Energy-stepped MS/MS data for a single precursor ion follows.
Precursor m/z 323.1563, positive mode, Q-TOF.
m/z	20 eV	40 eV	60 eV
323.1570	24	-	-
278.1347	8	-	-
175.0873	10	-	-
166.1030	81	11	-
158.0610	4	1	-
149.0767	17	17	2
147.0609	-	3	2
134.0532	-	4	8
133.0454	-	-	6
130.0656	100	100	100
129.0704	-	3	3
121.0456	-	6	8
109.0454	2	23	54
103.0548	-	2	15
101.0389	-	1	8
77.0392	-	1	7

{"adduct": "[M+H]+", "formula": "C20H19FN2O", "smiles": "O=C(Cc1c[nH]c2ccccc12)NCC1(c2cccc(F)c2)CC1"}
